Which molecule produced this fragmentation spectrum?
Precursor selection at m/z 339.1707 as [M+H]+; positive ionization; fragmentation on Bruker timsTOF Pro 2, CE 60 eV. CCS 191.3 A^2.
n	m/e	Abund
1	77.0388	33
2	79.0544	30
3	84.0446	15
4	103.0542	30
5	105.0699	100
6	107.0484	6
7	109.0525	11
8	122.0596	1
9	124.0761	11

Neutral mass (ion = [M+H]+): 339.1707 - 1.0073 = 338.1634 Da.
45 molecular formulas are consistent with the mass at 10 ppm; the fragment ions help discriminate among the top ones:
C13H22N8OS -0.9 ppm, 100%
C20H22N2O3 +1.1 ppm, 100%
C17H23FN2O4 -2.3 ppm, 100%
Coverage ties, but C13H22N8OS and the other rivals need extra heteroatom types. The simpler C20H22N2O3 is right (+1.1 ppm; RDBE 11).
The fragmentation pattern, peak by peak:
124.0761 C7H10NO+, loss of C13H13NO2
107.0484 C7H7O+, loss of C13H16N2O2
105.0699 C8H9+, loss of C12H14N2O3
103.0542 C8H7+, loss of C12H16N2O3
84.0446 C4H6NO+, loss of C16H17NO2
79.0544 C6H7+, loss of C14H16N2O3
77.0388 C6H5+, loss of C14H18N2O3; phenyl
Substructure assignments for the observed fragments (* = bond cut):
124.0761 *Nc1ccc(O*)cc1C
105.0699 *C(C)c1ccccc1
103.0542 *C(C)c1ccccc1
84.0446 *C1CCC(=O)N1
Match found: C20H22N2O3 / Cc1cc(OC(C)c2ccccc2)ccc1NC(=O)C1CCC(=O)N1
